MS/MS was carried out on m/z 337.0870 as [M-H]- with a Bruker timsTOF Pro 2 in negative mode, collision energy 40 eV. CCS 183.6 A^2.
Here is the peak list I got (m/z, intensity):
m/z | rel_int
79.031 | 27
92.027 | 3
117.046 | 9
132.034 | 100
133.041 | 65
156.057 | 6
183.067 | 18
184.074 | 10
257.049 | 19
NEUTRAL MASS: 338.0934
PRECURSOR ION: C18H14ClN4O-
FRAGMENTS: 257.049 C14H10ClN2O-, 183.067 C10H7N4-, 133.041 C7H5N2O-, 117.046 C7H5N2-, 79.031 C4H3N2-
FORMULA: C18H15ClN4O
RDBE: 13
GROUPS: amide, aniline nitrogen, benzene ring, aryl chloride
SMILES: O=C(Nc1ccccc1NCc1ccc(Cl)cc1)c1ccnnc1
